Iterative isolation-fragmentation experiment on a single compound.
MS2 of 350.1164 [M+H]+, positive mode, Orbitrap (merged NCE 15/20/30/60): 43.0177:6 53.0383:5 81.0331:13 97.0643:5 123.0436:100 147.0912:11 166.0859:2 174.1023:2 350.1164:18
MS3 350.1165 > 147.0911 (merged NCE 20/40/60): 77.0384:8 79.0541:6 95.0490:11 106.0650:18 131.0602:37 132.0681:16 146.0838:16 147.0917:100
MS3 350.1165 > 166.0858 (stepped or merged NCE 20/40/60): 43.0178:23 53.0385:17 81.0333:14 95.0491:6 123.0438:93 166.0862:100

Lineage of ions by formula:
C16H20N3O4S+ -(C7H9NO4S)-> C9H11N2+
C16H20N3O4S+ -(C7H8N2O2S)-> C9H12NO2+
- So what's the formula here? C16H19N3O4S
- Predicted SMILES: C(CN1c2ccccc2N(C)S1(=O)=O)NC(=O)c1cc(C)oc1C
